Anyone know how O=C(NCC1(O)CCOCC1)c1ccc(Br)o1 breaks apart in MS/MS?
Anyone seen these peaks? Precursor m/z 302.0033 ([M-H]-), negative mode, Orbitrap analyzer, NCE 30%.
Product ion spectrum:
+++ (over 30%): m/z 41.9983 [CNO-] 78.9187 [Br-] 156.0668 [C7H10NO3-]
++ (5 to 30%): m/z 302.0043 [C11H13BrNO4-]
+ (up to 5%): m/z 222.0774 [C11H12NO4-]
